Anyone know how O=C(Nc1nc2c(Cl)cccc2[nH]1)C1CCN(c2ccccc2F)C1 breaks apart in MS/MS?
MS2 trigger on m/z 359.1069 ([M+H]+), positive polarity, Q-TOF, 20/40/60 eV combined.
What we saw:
<5%: 105.0452. 5-30%: 248.0589 [C12H11ClN3O+], 194.0119 [C8H5ClN3O+], 180.0330, 162.0720 [C10H9FN+], 133.0639, 124.0562 [C7H7FN+], 95.0296 [C6H4F+]. >30%: 359.1075 [C18H17ClFN4O+], 192.0824 [C11H11FNO+], 168.0328 [C7H7ClN3+], 164.0876 [C10H11FN+], 122.0406 [C7H5FN+].
